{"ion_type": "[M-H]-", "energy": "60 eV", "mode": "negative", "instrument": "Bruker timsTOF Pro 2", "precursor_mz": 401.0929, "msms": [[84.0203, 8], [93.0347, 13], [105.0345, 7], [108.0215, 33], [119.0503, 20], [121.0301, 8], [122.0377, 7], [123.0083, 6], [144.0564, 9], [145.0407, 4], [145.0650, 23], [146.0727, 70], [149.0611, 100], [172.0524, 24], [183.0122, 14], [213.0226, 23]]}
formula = C18H18N4O5S
smiles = Cc1c(NS(=O)(=O)c2ccc3c(c2)OCCCO3)cccc1-n1cn[nH]c1=O
